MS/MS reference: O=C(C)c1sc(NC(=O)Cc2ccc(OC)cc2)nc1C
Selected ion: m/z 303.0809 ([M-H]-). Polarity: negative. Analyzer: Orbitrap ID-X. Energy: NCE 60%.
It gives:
strong (>30%): 113.0180 114.0019 155.0287 128.0177 112.0101
medium (5-30%): 106.0424 71.9911 154.0208 58.9958 86.9909 65.0143 41.0142 83.0250
weak (<5%): 41.9982 132.0219 138.9974 100.0227 89.0066 189.0675 137.0183
